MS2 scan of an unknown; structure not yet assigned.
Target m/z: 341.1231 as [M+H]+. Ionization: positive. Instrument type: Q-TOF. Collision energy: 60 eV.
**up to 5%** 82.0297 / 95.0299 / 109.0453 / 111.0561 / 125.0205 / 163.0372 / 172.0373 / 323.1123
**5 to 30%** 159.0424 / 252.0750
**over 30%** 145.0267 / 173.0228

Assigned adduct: [M+H]+. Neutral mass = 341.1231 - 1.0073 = 340.1158 Da.
Elemental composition C15H15F3N4O2 (+3.3 ppm, RDBE 9), picked from 76 formulas within 10 ppm.
My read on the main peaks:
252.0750 C12H9F3N3+, loss of C3H7NO2
173.0228 C8H4F3O+, loss of C7H12N4O
172.0373 C8H5F3N+, loss of C7H11N3O2
145.0267 C7H4F3+, loss of C8H12N4O2
Structure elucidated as N(C(=O)c1ccc(C(F)(F)F)cc1)c1cc(C)n(CC(=O)NC)n1; its formula is C15H15F3N4O2.
